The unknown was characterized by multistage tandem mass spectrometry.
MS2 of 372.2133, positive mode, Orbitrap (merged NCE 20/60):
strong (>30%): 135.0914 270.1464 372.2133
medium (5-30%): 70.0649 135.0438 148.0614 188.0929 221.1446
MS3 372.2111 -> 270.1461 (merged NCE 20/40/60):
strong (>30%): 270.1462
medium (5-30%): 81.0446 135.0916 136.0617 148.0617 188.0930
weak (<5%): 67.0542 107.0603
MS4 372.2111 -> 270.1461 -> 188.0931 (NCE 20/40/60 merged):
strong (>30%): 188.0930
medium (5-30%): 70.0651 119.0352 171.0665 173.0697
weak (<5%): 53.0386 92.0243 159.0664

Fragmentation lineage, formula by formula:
C18H26N7O2+ -(C5H10O2)-> C13H16N7+ -(C4H6N2)-> C9H10N5+
- How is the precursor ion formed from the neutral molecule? [M+H]+
- What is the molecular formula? C18H25N7O2
- 2D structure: CC(CO)(CO)Cn1cnc2c(N3CCCC(c4ccn[nH]4)C3)ncnc21
